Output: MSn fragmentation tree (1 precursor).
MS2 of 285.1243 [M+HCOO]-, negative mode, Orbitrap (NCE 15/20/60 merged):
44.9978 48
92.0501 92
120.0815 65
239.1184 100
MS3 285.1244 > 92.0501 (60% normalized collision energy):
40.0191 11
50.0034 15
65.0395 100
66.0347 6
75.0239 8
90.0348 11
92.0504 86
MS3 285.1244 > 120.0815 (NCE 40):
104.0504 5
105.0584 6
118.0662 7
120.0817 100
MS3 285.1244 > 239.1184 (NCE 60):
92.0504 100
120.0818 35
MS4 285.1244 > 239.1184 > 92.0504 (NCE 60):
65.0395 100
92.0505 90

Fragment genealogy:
C16H17N2O3- -(C10H11NO3)-> C6H6N-
C16H17N2O3- -(C8H7NO3)-> C8H10N-
C16H17N2O3- -(CH2O2)-> C15H15N2O- -(C9H9NO)-> C6H6N-
Determine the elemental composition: C15H16N2O. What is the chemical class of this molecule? N-phenylureas. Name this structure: INH14. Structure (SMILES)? CCc1ccc(NC(=O)Nc2ccccc2)cc1.
